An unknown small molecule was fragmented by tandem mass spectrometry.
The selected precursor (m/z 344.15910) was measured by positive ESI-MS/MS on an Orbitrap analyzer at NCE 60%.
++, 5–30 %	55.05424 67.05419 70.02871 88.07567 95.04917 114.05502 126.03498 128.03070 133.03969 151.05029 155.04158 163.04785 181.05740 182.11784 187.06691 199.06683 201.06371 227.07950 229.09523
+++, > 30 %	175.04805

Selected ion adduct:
[M+H]+
Interpret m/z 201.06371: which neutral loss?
C7H13NO2
Deduce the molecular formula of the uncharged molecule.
C16H20F3N3O2
RDBE:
7
Molecular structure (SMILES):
C1CN(C(=O)C2CCN(c3ncccc3C(F)(F)F)CC2)CCO1
Any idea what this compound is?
4-{1-[3-(trifluoromethyl)pyridin-2-yl]piperidine-4-carbonyl}morpholine
